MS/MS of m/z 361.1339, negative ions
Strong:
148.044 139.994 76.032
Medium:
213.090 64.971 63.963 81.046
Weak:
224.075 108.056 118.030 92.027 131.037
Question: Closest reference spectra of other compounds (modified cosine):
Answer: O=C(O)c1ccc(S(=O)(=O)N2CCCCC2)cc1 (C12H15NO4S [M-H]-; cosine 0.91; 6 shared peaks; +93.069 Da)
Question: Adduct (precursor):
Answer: [M-H]-
Question: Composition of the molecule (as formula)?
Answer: C17H22N4O3S
Question: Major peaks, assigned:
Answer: 224.075 C11H14NO2S-; 148.044 C5H10NO2S-; 81.046 C4H5N2-; 76.032 C6H4-; 64.971 HO2S-; 63.963 O2S-
Question: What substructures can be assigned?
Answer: amide; sulfonamide; benzene ring; piperidine; pyrazole
Question: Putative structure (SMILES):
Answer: Cn1nccc1CNC(=O)c1ccc(S(=O)(=O)N2CCCCC2)cc1
Question: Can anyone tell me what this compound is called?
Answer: N-[(1-methyl-1H-pyrazol-5-yl)methyl]-4-(piperidine-1-sulfonyl)benzamide
Question: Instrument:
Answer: Bruker timsTOF Pro 2
Question: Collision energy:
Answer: 60 eV
Question: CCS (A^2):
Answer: 193.5
